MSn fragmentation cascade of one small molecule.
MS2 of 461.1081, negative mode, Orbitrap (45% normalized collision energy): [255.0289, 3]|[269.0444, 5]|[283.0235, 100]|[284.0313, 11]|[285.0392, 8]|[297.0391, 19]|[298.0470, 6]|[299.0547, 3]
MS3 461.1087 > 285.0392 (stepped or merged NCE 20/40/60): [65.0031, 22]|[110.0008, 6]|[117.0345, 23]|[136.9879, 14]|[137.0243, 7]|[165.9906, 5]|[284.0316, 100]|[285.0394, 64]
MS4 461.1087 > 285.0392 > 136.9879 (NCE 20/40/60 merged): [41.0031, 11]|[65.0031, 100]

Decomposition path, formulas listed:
C22H21O11- -(C7H12O5)-> C15H9O6-
- Ionization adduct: [M-H]-
- What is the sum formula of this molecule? C22H22O11
- Which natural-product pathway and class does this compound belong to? Shikimates and Phenylpropanoids > Flavonoids
- What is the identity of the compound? Homoplantaginin
- SMILES: COc1c(OC2OC(CO)C(O)C(O)C2O)cc2oc(-c3ccc(O)cc3)cc(=O)c2c1O
- Taxa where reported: Salvia rosmarinus, Scutellaria albida, among others
